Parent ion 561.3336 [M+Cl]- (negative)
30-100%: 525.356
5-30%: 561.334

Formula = C33H50O5
Precursor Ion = C33H50ClO5-
Fragments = 525.356 C33H49O5-
Neutral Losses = ClH (hydrogen chloride) to 525.356
Class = Prenol lipids / Triterpenoids
Name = dehydropachymic acid
Smiles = C=C(CCC(C(=O)O)C1C(O)CC2(C)C3=CCC4C(C)(CCC(OC(C)=O)C4(C)C)C3=CCC12C)C(C)C
Instrument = Orbitrap ID-X
Collision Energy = NCE 15
